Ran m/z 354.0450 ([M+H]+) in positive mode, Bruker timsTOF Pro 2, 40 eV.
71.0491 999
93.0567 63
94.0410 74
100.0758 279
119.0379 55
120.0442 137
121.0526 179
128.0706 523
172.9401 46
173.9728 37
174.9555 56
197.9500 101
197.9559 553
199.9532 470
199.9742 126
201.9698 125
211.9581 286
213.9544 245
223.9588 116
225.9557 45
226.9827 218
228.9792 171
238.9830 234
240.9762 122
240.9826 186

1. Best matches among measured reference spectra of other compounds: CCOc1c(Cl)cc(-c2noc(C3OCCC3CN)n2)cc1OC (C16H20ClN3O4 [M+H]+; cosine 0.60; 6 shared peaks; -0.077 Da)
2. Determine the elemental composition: C14H16BrN3O3
3. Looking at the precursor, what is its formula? C14H17BrN3O3+
4. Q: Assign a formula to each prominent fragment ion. 238.9830 C9H8BrN2O+, 226.9827 C8H8BrN2O+, 211.9581 C7H5BrN2O+, 100.0758 C5H10NO+, 71.0491 C4H7O+
5. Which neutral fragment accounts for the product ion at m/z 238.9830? C5H9NO2
6. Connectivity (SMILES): COc1ccc(Br)cc1-c1noc(C2OCCC2CN)n1
